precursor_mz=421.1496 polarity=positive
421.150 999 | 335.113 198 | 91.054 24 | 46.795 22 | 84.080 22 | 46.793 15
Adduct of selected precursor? [M+Na]+. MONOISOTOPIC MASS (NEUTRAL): 398.1608. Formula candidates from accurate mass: C19H27ClN2O5 (-1.2 ppm), C18H33ClFO2PS (-1.9 ppm), C20H28ClFN2OS (+2.2 ppm), C19H28FN2O2PS (+2.7 ppm), C19H23N6O2P (-4.1 ppm); 57 CHNOPSFCl formulas within 5 ppm. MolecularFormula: C19H27ClN2O5. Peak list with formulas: 335.113 C15H21ClN2NaO3+. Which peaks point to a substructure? 91.054 = benzyl/tropylium. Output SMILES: O=C(NC(C(=O)NC(CC(=O)OC)c1ccc(Cl)cc1)C(C)C)OC(C)C. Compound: (S,S)-Valifenalate. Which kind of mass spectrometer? Orbitrap ID-X. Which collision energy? NCE 20.
